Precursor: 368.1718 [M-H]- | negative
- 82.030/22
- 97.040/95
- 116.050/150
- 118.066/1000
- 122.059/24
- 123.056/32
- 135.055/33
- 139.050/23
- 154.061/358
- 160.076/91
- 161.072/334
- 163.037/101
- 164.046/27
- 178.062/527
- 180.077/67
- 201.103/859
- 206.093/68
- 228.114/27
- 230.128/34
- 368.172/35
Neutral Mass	369.1801
Formula	C19H23N5O3
Smiles	N(C(=O)c1cccnc1C1CC1)C1CCN(c2cc(=O)n(C)c(=O)n2C)C1
Instrument	Bruker timsTOF Pro 2
Collision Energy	40 eV
Ccs	205.2
